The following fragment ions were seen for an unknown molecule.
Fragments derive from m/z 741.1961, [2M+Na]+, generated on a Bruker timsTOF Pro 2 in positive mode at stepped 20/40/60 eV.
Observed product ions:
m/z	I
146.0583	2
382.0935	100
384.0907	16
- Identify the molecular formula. C18H18ClN3O3
- Write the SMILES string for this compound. CCOc1cccnc1C(=O)NC1CCN(c2ccccc2Cl)C1=O
- Compound: N-[1-(2-chlorophenyl)-2-oxopyrrolidin-3-yl]-3-ethoxypyridine-2-carboxamide
